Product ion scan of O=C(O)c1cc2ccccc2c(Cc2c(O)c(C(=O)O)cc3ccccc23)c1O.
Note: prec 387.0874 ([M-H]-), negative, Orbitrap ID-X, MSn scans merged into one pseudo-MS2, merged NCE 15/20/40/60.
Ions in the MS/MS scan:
115.055 37
143.050 100
187.039 84
387.087 3
